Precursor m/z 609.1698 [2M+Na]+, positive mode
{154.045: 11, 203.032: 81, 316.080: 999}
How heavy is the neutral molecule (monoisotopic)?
293.0899
Which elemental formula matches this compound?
C14H15NO6
Identify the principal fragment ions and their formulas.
316.080 C14H15NNaO6+
Canonical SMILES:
C1(C(=O)O)COCCN1C(=O)Cc1ccc2c(c1)OCO2
Chemical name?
4-[2-(1,3-dioxaindan-5-yl)acetyl]morpholine-3-carboxylic acid
MS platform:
Bruker timsTOF Pro 2
Collision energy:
20/40/60 eV combined
Collision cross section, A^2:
221.7
